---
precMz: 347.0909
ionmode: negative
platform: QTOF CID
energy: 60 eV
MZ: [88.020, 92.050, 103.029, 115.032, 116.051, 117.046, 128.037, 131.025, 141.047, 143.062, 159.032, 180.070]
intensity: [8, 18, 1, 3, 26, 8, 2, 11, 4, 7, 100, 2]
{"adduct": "[M-H]-", "formula": "C17H12N6O3", "smiles": "O=C(O)c1cc(C(=O)Nc2ccc3[nH]nnc3c2)n(-c2ccccc2)n1"}
